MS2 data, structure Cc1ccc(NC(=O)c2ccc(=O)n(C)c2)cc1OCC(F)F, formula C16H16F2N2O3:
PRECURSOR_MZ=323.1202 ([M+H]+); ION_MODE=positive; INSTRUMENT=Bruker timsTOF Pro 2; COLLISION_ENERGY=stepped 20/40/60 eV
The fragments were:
BIG PEAKS, over 30%: [136.0400,323.1208]
MID-SIZE PEAKS, 5 to 30%: [95.0130,108.0447,109.0524]
SMALL PEAKS, up to 5%: [80.0497,94.0653,122.0606]
Collision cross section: 170.6
